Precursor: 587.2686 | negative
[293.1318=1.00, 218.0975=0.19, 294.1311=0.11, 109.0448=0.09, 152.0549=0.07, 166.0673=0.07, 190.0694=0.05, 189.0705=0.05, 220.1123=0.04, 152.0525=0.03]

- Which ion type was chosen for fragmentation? [2M-H]-
- neutral_monoisotopic_mass: 294.1380
- Elemental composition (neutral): C15H19FN2O3
- Name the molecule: 2-{[1-(4-fluoro-3-methylbenzoyl)-3-methylpyrrolidin-3-yl]amino}acetic acid
- 2D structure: Cc1cc(C(=O)N2CCC(C)(NCC(=O)O)C2)ccc1F
- Instrument: Bruker timsTOF Pro 2
- Which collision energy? 60 eV
- CCS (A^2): 234.1
